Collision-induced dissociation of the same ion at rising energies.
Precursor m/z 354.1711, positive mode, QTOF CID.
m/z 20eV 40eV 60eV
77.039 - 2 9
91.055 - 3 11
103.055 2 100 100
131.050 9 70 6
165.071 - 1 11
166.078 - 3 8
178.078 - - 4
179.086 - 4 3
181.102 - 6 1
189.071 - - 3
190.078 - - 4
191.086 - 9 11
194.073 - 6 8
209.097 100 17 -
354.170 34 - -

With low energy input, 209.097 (C15H13O+) is the prominent product ion; with high energy input, 103.055 (C8H7+) is.
Q: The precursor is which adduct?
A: [M+H]+
Q: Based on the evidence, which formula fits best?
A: C21H23NO4
Q: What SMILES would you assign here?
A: O=C(O)CC1CN(C(=O)c2ccccc2CCc2ccccc2)CCO1
